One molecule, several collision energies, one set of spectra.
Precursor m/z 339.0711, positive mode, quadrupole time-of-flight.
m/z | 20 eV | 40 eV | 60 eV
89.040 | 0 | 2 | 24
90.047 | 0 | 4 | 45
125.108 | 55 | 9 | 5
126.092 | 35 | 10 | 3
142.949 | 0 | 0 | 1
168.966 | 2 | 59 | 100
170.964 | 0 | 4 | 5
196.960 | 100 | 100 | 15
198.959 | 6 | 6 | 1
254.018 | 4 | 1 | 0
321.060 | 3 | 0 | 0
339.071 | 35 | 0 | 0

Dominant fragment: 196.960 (C8H6BrO+) at low energy, 168.966 (C7H6Br+) at high energy.
adduct	[M+H]+
fragments	196.960 C8H6BrO+; 168.966 C7H6Br+; 126.092 C7H12NO+; 125.108 C7H13N2+; 90.047 C7H6+; 89.040 C7H5+
formula	C15H19BrN2O2
smiles	Brc1cccc(C(=O)NC(C)CN2CCCC2=O)c1C
